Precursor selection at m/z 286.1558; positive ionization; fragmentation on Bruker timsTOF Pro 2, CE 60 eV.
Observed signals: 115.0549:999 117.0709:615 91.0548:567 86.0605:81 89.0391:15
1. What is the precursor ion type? [M+H]+
2. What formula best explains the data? C16H19N3O2
3. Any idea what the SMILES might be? CCc1onc(C)c1NC(=O)NC1Cc2ccccc2C1
4. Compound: 1-(2,3-dihydro-1H-inden-2-yl)-3-(5-ethyl-3-methyl-1,2-oxazol-4-yl)urea
